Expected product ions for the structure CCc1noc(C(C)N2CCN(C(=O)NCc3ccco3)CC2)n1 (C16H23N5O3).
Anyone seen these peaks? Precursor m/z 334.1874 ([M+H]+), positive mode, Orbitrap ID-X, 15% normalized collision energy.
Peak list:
MZ	norm. int. %	annotation
81.0337	6	C5H5O+
113.1075	100	C6H13N2+
193.1338	2
211.1556	65	C10H19N4O+
236.1397	68	C12H18N3O2+
